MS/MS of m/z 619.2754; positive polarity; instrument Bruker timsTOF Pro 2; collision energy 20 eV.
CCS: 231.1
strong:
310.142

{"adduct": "[2M+H]+", "formula": "C15H15N7O", "rdbe": "12"}
